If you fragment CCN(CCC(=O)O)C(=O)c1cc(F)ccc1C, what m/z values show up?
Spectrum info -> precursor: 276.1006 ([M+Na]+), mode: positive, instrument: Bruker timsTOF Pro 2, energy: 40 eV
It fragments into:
{83.0295, 3} {109.0425, 5} {109.0460, 24} {137.0401, 100} {154.0302, 8} {189.0725, 3}
Ion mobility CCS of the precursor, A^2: 165.8
